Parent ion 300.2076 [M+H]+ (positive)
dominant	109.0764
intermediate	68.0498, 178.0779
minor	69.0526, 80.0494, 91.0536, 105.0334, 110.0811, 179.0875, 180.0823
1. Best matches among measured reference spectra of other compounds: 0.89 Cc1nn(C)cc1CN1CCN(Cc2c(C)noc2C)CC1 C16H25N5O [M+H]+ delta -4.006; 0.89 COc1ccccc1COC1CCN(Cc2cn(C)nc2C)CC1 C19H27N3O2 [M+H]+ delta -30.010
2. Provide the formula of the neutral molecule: C18H25N3O
3. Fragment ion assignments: 109.0764 C6H9N2+, 68.0498 C4H6N+
4. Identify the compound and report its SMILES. Cc1n[nH]c(C)c1CNCC1CCCOC1c1ccccc1
5. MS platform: Bruker timsTOF Pro 2
6. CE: 60 eV
7. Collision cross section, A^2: 169.7
